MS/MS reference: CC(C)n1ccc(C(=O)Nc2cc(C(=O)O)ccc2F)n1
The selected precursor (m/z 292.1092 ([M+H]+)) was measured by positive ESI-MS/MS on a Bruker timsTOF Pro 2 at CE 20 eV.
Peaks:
abundant (> 30 %) at m/z 137.0713 [C7H9N2O+].
less abundant (5–30 %) at m/z 95.0247 138.0353 [C7H5FNO+].
